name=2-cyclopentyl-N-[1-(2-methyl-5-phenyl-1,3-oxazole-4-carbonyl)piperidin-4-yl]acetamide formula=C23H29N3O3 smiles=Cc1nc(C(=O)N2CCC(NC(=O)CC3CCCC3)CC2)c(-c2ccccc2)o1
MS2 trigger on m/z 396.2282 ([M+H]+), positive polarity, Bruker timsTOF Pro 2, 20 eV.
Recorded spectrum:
mass = [84.081, 186.055, 203.082, 269.129, 286.156, 396.229];
RelativeIntensity = [7, 20, 2, 10, 90, 100];
